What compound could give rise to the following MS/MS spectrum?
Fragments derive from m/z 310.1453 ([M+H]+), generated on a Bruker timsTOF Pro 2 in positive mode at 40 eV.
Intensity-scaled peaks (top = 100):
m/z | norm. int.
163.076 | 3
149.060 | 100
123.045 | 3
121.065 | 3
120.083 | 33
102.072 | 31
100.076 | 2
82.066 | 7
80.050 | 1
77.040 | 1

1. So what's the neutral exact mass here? 309.1376
2. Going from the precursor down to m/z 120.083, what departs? C11H10O3
3. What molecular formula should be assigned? C16H20FNO4
4. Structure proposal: C(=O)(CCc1ccc2c(c1)OCCO2)N1CC(F)CC1CO
